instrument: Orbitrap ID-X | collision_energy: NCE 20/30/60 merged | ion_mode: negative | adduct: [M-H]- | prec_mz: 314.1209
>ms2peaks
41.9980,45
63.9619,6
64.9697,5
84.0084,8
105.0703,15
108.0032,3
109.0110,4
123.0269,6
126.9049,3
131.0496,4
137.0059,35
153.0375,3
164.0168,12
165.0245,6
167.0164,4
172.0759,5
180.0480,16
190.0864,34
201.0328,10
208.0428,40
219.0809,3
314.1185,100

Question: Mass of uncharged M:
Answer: 315.1293
Question: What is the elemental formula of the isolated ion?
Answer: C18H20NO2S-
Question: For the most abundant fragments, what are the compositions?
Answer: 208.0428 C10H10NO2S-, 190.0864 C11H12NO2-, 180.0480 C9H10NOS-, 137.0059 C7H5OS-, 41.9980 CNO-
Question: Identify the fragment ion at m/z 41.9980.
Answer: CNO-
Question: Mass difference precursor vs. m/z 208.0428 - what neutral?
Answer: C8H10
Question: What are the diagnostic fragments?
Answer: 41.9980 = cyanate
Question: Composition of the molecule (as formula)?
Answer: C18H21NO2S
Question: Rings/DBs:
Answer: 9
Question: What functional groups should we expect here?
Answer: amide, alcohol, thioether, benzene ring
Question: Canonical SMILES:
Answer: C(O)(CNC(=O)Cc1cccc(C)c1)c1ccc(SC)cc1
